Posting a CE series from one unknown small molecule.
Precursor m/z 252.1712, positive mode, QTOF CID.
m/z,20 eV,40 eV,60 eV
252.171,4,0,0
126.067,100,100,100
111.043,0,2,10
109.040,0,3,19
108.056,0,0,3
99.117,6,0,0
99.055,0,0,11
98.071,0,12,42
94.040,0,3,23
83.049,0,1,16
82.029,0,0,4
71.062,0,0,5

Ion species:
[M+H]+
Fragment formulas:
126.067 C5H8N3O+, 109.040 C5H5N2O+, 98.071 C4H8N3+, 94.040 C4H4N3+, 83.049 C5H7O+
Assigned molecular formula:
C13H21N3O2
Molecular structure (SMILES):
CCCC(CCC)C(=O)Nc1nccn(C)c1=O
